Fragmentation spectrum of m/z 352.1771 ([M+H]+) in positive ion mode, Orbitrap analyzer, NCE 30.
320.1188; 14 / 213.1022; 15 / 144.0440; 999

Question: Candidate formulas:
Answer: C19H21N5O2 (+0.9 ppm), C16H22FN5O3 (-2.4 ppm), C11H25N7O4S (+2.7 ppm), C18H25NO6 (+4.7 ppm); 21 CHNOPSFCl formulas within 5 ppm
Question: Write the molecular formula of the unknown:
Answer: C19H21N5O2
Question: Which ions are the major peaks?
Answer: 144.0440 C9H6NO+
Question: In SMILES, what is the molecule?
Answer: CN(C)c1cncc(OC2CCN(C(=O)c3ccc4[nH]ccc4c3)C2)n1
